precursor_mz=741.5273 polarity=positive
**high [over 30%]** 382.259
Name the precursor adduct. [2M+Na]+
Assigned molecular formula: C20H33N5O
Equivalents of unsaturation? 7
Which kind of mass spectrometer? Bruker timsTOF Pro 2
Energy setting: 60 eV
CCS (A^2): 287.4
